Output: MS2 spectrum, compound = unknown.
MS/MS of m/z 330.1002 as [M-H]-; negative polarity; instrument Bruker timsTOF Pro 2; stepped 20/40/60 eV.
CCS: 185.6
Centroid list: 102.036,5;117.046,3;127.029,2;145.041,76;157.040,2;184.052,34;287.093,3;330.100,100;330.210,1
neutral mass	331.1069
precursor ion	C18H12N5O2-
fragments	184.052 C10H6N3O-; 145.041 C8H5N2O-; 102.036 C7H4N-
formula	C18H13N5O2
rdbe	15
groups	amide, benzene ring, pyrazole
smiles	O=C(Nc1cccc(-c2cn[nH]c2)c1)c1n[nH]c(=O)c2ccccc12
